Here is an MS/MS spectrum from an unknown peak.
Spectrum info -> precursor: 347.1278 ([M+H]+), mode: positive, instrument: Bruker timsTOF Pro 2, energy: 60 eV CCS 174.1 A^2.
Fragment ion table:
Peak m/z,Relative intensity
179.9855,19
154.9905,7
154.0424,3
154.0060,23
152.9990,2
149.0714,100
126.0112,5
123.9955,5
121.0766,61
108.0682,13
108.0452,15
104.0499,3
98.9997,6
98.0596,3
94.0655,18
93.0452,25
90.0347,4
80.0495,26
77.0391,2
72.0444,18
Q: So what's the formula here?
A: C17H19ClN4O2
Q: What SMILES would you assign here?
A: CCc1nc(C)ncc1C(=O)Nc1ccc(C(=O)N(C)C)c(Cl)c1
Q: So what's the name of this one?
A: N-[3-chloro-4-(dimethylcarbamoyl)phenyl]-4-ethyl-2-methylpyrimidine-5-carboxamide
